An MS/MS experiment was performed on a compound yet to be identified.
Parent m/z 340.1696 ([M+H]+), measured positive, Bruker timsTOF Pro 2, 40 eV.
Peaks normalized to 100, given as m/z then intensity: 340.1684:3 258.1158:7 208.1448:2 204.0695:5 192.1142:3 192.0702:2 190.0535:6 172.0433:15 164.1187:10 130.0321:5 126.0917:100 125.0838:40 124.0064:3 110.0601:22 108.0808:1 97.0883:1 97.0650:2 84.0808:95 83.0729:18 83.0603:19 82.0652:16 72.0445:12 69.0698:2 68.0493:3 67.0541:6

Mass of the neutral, [M+H]+ basis: 340.1696 - 1.0073 = 339.1623 Da
Accurate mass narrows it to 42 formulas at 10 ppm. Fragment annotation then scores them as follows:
C14H19F2N7O +1.2 ppm, 97%
C13H26FN3O4S -1.4 ppm, 97%
C16H25N3O3S +1.9 ppm, 100%
C16H25N3O3S (+1.9 ppm, RDBE 6) gives the best fit to the product ions.
Fragment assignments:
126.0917 C7H12NO+, loss of C9H14N2O2S
125.0838 C7H11NO+, loss of C9H15N2O2S
110.0601 C6H8NO+, loss of C10H18N2O2S
84.0808 C5H10N+, loss of C11H16N2O3S; tetrahydropyridinium (piperidine type)
83.0603 C4H7N2+, loss of C12H19NO3S
Bond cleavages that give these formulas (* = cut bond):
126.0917 *CC(=O)N1CCCC(*)C1
125.0838 *CC(=O)N1CCCC(*)C1
110.0601 *C(=O)N1CCCC(*)C1
84.0808 *C1CCCN(*)C1
Structure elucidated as C1CCC(S(=O)(=O)CC(=O)N2CCCC(n3ccnc3C)C2)C1; its formula is C16H25N3O3S.
